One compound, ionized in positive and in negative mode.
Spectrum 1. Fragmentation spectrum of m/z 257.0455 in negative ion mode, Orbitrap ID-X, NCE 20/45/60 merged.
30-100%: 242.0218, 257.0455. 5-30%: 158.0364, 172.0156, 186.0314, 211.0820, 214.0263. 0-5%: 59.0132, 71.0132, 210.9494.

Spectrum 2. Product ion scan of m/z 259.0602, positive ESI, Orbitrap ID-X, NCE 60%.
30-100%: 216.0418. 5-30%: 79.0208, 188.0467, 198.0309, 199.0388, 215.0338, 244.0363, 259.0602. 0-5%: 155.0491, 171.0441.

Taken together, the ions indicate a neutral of 258.0528 from 257.0455 as [M-H]-; 258.0529 from 259.0602 as [M+H]+.
- Elemental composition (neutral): C14H10O5
- For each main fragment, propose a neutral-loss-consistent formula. from the [M+H]+ precursor, 244.0363 C13H8O5+, 216.0418 C12H8O4+, 215.0338 C12H7O4+, 199.0388 C12H7O3+, 198.0309 C12H6O3+
- What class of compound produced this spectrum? Benzopyrans
- Candidate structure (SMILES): COc1cc(O)c2c(=O)c3cc(O)ccc3oc2c1
- Chemical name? Gentisin
